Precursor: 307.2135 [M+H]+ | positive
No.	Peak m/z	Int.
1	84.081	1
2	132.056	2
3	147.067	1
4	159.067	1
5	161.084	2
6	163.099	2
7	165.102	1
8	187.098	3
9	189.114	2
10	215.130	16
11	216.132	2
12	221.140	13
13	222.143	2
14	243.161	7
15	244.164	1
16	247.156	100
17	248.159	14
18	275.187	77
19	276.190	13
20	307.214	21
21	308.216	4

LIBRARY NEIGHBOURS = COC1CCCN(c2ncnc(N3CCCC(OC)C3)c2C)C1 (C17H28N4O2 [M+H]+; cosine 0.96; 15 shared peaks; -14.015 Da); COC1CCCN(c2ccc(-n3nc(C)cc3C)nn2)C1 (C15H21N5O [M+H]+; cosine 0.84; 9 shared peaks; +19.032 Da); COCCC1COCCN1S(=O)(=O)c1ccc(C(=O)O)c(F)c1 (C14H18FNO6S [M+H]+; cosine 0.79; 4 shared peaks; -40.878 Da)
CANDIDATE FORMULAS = C16H26N4O2 (+2.1 ppm), C16H34OS2 (+3.6 ppm), C15H31ClN2O2 (-3.9 ppm), C15H30O6 (+6.5 ppm), C11H24F2N8 (-9.7 ppm); 11 CHNOPSFCl formulas within 10 ppm
FORMULA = C16H26N4O2
PRECURSOR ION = C16H27N4O2+
SMILES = COC1CCCN(c2cc(N3CCCC(OC)C3)ncn2)C1
INSTRUMENT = Bruker timsTOF Pro 2
COLLISION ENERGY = 40 eV
CCS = 175.2
